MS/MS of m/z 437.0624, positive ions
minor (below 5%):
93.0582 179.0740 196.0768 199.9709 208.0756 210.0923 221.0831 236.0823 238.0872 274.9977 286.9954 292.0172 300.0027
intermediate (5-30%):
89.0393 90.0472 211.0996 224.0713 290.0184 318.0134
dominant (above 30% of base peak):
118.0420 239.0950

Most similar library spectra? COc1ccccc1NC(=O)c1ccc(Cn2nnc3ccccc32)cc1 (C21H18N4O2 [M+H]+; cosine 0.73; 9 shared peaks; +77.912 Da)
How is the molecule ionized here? [M+H]+
Formula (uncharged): C21H17BrN4O2
Top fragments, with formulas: 318.0134 C15H13BrNO2+, 290.0184 C14H13BrNO+, 238.0872 C15H12NO2+, 236.0823 C14H10N3O+, 224.0713 C14H10NO2+, 210.0923 C14H12NO+, 90.0472 C7H6+, 89.0393 C7H5+
Structure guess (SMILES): COc1ccc(Br)cc1NC(=O)c1ccc(Cn2nnc3ccccc32)cc1
Title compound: 4-[(1H-1,2,3-benzotriazol-1-yl)methyl]-N-(5-bromo-2-methoxyphenyl)benzamide
MS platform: Bruker timsTOF Pro 2
CE: 40 eV
CCS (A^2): 208.3
